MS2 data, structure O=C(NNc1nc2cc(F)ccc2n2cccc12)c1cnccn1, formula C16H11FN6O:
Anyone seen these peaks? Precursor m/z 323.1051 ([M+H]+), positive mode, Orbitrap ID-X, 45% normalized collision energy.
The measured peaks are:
173.0512[1000]|200.0620[661] C11H7FN3+|201.0699[458]|305.0951[426] C16H10FN6+|81.0446[99] C4H5N2+|97.0396[88]|278.0842[56]|243.0681[51] C12H8FN4O+|79.0290[50] C4H3N2+|216.0809[35]|121.0508[23] C5H5N4+|277.0889[22]
